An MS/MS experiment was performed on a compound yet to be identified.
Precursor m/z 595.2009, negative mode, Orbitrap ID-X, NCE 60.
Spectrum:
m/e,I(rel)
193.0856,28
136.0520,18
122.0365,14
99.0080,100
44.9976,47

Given [M+HCOO]-, one obtains M = 595.2009 - 44.9982 = 550.2027 Da.
Mass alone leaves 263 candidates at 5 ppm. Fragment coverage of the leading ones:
C25H33F3O10 +0.2 ppm, 100%
C31H34O7S +0.3 ppm, 100%
C27H34O12 -4.2 ppm, 100%
Equal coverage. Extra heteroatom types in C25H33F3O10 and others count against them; C27H34O12 stands (-4.2 ppm, RDBE 11).
With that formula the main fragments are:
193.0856 C11H13O3-, loss of C17H22O11
136.0520 C8H8O2-, loss of C20H27O12
122.0365 C7H6O2-, loss of C21H29O12
99.0080 C4H3O3-, loss of C24H32O11
44.9976 CHO2-, loss of C27H34O12
Q: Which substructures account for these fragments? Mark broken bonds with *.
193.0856 *OCC(*)Cc1ccc(OC)c(OC)c1
136.0520 *c1ccc(OC)c(OC)c1
99.0080 *C1COC(=O)C1(*)O
The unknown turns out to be Tracheloside; its formula is C27H34O12 and its SMILES is COc1ccc(CC2COC(=O)C2(O)Cc2ccc(OC3OC(CO)C(O)C(O)C3O)c(OC)c2)cc1OC.
How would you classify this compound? Lignans, neolignans and related compounds > Lignan glycosides
Which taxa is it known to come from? Trachelospermum asiaticum, Carthamus tinctorius, Trachelospermum jasminoides and 2 more
